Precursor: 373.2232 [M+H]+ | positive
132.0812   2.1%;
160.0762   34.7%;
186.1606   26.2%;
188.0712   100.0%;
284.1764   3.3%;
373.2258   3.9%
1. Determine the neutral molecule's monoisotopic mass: 372.2161
2. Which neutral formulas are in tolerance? C20H28N4O3 (-0.6 ppm), C18H33N2O4P (-5.0 ppm), C13H33N4O6P (+5.8 ppm), C18H25FN8 (-7.2 ppm), C15H34ClFN4OS (+9.0 ppm); 50 CHNOPSFCl formulas within 10 ppm
3. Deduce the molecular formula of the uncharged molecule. C20H28N4O3
4. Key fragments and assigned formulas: 188.0712 C11H10NO2+; 186.1606 C9H20N3O+; 160.0762 C10H10NO+
5. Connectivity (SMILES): O=C1CCc2ccccc2N1CC(=O)N1CCN(C(=O)N(C)C)CC1(C)C
6. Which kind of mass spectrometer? Bruker timsTOF Pro 2
7. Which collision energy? 20 eV
8. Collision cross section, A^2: 184.6
